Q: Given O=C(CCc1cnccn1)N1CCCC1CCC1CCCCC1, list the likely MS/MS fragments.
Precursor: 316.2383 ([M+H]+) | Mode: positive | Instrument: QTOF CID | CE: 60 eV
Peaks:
79.0291	12	C4H3N2+
80.0496	7	C5H6N+
106.0528	3	C6H6N2+
107.0608	100	C6H7N2+
135.0558	17	C7H7N2O+
